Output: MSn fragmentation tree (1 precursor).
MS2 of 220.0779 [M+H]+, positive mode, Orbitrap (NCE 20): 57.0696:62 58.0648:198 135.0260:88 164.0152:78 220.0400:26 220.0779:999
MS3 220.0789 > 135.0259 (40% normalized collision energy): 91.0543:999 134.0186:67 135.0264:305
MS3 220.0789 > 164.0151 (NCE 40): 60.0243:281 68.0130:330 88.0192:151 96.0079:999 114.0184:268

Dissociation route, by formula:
C9H12F2NO3+ -(C4H8)-> C5H4F2NO3+
1. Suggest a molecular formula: C9H11F2NO3
2. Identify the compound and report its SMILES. c1(C(C)(C)C)nc(C(F)F)c(C(=O)O)o1
